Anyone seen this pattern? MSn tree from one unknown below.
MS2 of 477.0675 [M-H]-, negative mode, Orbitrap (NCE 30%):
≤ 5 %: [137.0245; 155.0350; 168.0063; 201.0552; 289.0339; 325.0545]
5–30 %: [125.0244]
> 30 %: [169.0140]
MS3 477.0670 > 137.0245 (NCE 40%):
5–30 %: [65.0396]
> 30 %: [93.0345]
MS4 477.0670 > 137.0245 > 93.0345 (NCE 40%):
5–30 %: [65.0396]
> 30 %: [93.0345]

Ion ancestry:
C21H17O13- -(C14H12O10)-> C7H5O3- -(CO2)-> C6H5O-
Formula: C21H18O13
Class: Benzene and substituted derivatives / Benzoic acids and derivatives
Smiles: O=C(O)C1=CC(O)C(OC(=O)c2cc(O)c(O)c(O)c2)C(OC(=O)c2cc(O)c(O)c(O)c2)C1
Name: 3,4-Di-o-galloylshikimicacid
Reported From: Castanopsis sieboldii, Castanopsis cuspidata
